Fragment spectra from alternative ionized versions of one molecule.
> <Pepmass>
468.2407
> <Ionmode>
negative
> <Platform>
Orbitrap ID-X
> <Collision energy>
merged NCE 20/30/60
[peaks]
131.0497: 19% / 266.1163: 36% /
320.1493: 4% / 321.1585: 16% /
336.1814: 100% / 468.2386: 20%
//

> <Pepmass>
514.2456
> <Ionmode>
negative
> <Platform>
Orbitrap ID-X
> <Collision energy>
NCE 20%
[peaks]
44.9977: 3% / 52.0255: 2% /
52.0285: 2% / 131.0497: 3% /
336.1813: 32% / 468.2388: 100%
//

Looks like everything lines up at 469.2480 from 468.2407 as [M-H]-; 469.2474 from 514.2456 as [M+HCOO]- neutral.
What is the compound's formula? C28H31N5O2
Product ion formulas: from the [M-H]- precursor, 336.1814 C19H22N5O-; 131.0497 C9H7O-
Structural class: Organoheterocyclic compounds > Pyrrolopyrimidines
Resolved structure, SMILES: CC1(C)C(=O)N(C2CCc3c(O)cccc32)c2nc(Nc3cccc(CN4CCCC4)c3)ncc21
